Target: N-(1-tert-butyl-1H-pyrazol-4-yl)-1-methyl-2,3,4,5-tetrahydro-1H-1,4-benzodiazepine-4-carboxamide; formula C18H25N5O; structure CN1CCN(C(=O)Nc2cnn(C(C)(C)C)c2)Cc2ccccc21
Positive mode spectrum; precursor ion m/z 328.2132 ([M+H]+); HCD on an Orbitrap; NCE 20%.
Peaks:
166.0976 50
163.1230 100
146.0964 7
110.0347 37
